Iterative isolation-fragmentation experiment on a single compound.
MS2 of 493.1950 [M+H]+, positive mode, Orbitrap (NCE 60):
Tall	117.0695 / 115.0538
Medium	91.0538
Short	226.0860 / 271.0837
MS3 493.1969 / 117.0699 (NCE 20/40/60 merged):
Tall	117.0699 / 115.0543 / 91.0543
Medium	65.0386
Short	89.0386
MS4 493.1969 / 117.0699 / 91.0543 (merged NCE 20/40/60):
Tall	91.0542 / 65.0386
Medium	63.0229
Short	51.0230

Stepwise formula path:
C27H29N2O7+, minus C18H20N2O7 gives C9H9+, minus C2H2 gives C7H7+
Proposed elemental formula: C27H28N2O7
SMILES: C(COC(=O)C1=C(C)NC(C)=C(C(=O)OCC=Cc2ccccc2)C1c1cccc([N+](=O)[O-])c1)OC
Give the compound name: cilnidipine
